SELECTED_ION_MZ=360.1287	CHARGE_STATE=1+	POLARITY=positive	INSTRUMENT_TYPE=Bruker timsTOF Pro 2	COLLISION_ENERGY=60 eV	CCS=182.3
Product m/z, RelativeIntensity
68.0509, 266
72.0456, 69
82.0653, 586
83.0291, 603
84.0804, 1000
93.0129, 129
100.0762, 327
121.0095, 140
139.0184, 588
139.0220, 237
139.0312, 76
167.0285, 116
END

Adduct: [M+H]+. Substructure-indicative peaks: 84.0804 = tetrahydropyridinium (piperidine type). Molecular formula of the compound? C16H22FNO5S. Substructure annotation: carboxylic acid, sulfonamide, benzene ring, piperidine, aryl fluoride. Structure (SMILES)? C(C)(C)COC1CCN(S(=O)(=O)c2ccc(C(=O)O)c(F)c2)CC1.
